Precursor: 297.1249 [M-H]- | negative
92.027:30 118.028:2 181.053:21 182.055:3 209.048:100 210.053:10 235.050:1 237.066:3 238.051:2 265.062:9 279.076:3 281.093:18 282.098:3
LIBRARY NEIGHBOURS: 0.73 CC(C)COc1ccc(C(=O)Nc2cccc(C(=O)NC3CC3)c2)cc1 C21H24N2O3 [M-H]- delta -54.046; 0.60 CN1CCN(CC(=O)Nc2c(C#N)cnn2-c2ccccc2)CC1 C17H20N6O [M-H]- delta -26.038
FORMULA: C17H18N2O3
PRECURSOR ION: C17H17N2O3-
FRAGMENTS: 209.048 C13H7NO2-, 181.053 C12H7NO-, 92.027 C6H4O-
RDBE: 10
GROUPS: amide, methoxy, benzene ring
SMILES: COc1ccc(C(=O)Nc2ccc(C(=O)N(C)C)cc2)cc1
NAME: N-[4-(dimethylcarbamoyl)phenyl]-4-methoxybenzamide
INSTRUMENT: Bruker timsTOF Pro 2
COLLISION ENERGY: 60 eV
CCS: 180.6
